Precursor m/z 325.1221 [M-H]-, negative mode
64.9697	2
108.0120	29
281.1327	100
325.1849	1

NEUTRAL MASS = 326.1300
CANDIDATE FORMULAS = C12H20F2N2O6 (+1.3 ppm), C18H19ClN4 (-1.4 ppm), C15H22N2O4S (-2.0 ppm), C16H23FN2S2 (+2.2 ppm); 27 CHNOPSFCl formulas within 5 ppm
FORMULA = C15H22N2O4S
SMILES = Cc1ccccc1C(C(=O)O)N1CCC(S(=O)(=O)NCC)C1
INSTRUMENT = Orbitrap ID-X
COLLISION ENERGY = NCE 20
